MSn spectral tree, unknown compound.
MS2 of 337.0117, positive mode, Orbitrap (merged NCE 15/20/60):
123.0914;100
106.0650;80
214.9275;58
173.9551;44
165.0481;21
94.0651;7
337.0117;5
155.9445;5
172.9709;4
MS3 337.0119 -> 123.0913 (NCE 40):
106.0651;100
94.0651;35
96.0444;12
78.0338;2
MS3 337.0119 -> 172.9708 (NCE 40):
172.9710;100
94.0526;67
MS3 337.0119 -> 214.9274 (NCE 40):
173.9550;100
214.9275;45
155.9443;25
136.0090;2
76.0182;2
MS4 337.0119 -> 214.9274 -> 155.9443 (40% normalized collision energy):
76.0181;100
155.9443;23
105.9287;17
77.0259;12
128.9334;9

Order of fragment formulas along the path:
C13H14BrN4S+ -(C8H8N2S)-> C5H6BrN2+
C13H14BrN4S+ -(C7H10N2)-> C6H4BrN2S+ -(CHNS)-> C5H3BrN+
adduct	[M+H]+
formula	C13H13BrN4S
smiles	c1ccnc(CCN=C(S)Nc2ccc(Br)cn2)c1
